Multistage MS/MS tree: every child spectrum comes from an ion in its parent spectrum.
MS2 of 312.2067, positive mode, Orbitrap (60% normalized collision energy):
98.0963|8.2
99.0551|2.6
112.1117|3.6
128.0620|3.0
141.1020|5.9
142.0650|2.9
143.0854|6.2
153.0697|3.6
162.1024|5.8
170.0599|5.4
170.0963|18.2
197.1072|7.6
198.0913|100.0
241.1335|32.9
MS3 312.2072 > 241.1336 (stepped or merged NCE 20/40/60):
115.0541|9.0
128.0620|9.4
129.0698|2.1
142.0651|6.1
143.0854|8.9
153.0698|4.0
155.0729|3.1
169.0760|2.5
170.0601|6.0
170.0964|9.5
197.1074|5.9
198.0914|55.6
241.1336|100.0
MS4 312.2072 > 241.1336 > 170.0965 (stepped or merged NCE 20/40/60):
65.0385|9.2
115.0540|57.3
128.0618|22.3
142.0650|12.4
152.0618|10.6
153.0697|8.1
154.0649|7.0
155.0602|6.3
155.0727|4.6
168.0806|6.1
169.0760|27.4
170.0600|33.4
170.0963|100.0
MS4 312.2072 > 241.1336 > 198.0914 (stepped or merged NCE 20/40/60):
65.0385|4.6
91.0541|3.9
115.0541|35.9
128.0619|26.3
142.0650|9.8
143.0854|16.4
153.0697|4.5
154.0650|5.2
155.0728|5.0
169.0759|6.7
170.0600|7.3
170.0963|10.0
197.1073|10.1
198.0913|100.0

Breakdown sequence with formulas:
C19H26N3O+ -(C4H9N)-> C15H17N2O+ -(C3H5NO)-> C12H12N+
C19H26N3O+ -(C4H9N)-> C15H17N2O+ -(C2H5N)-> C13H12NO+
Question: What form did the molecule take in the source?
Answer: [M+H]+
Question: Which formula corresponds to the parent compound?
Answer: C19H25N3O
Question: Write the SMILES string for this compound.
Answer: CCn1cc(-c2ccccc2)cc1C(=O)NCCN1CCCC1
Question: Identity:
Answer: 1-ETHYL-4-PHENYL-N-[2-(PYRROLIDIN-1-YL)ETHYL]-1H-PYRROLE-2-CARBOXAMIDE
